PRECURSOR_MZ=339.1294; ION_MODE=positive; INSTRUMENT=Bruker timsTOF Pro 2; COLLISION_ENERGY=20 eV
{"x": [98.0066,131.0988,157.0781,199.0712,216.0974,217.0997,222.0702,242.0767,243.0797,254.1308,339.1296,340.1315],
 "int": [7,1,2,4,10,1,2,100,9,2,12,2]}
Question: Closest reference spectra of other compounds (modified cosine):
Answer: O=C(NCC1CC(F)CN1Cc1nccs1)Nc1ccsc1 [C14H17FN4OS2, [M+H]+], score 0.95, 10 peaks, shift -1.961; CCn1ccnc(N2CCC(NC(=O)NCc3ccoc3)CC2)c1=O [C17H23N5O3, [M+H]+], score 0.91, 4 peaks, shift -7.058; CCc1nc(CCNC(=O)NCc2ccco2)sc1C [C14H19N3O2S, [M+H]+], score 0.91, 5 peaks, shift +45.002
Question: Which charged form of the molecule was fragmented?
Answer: [M+H]+
Question: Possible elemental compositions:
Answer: C14H18N4O6 (-1.5 ppm), C15H19FN4O2S (+2.5 ppm), C20H16F2N2O (-2.8 ppm), C9H22Cl2F2N6O (+6.2 ppm), C15H16F2N4O3 (+9.1 ppm); 72 CHNOPSFCl formulas within 10 ppm
Question: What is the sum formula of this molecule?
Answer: C15H19FN4O2S
Question: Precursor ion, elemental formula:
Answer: C15H20FN4O2S+
Question: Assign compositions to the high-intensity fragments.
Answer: 242.0767 C10H13FN3OS+, 216.0974 C9H15FN3S+, 199.0712 C9H12FN2S+
Question: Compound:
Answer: 3-{[(2S,4S)-4-fluoro-1-[(1,3-thiazol-2-yl)methyl]pyrrolidin-2-yl]methyl}-1-[(furan-3-yl)methyl]urea
Question: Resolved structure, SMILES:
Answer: O=C(NCc1ccoc1)NCC1CC(F)CN1Cc1nccs1
